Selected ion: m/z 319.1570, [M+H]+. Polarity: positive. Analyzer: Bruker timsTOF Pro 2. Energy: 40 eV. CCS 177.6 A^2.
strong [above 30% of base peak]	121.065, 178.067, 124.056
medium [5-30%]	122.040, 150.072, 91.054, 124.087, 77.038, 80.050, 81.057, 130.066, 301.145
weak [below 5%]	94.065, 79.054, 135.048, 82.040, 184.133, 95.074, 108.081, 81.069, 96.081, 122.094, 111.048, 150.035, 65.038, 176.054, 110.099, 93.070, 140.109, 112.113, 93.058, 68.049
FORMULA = C16H19FN4O2
GROUPS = lactam; alcohol; benzene ring; aryl fluoride
SMILES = CC(O)CCc1cn(C2CCN(c3ccccc3F)C2=O)nn1
NAME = 1-(2-fluorophenyl)-3-[4-(3-hydroxybutyl)-1H-1,2,3-triazol-1-yl]pyrrolidin-2-one
